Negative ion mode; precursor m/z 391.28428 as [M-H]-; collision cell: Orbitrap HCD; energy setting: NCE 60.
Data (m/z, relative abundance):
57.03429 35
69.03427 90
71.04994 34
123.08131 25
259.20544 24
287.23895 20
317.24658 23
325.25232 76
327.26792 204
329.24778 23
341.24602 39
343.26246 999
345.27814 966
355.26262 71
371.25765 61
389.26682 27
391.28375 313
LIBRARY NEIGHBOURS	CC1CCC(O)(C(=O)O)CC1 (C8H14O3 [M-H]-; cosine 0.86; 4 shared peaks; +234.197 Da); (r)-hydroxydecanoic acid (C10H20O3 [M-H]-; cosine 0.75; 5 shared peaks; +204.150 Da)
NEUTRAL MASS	392.2927
CANDIDATE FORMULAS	C18H41N4O3P (-0.2 ppm), C19H41ClN4O2 (-0.6 ppm), C17H37FN6O3 (+1.1 ppm), C24H40O4 (-2.8 ppm), C20H36N6O2 (+4.0 ppm); 9 CHNOPSFCl formulas within 5 ppm
FORMULA	C24H40O4
FRAGMENTS	345.27814 C23H37O2-; 343.26246 C23H35O2-; 327.26792 C23H35O-; 325.25232 C23H33O-; 69.03427 C4H5O-
NEUTRAL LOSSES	CH2O2 (formic acid (or H2O + CO)) to 345.27814
NP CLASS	Terpenoids / Steroids
SMILES	CC(CCC(=O)O)C1CCC2C3CCC4CC(O)CCC4(C)C3CC(O)C12C
NAME	Deoxycholic acid
MAIN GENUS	Homo
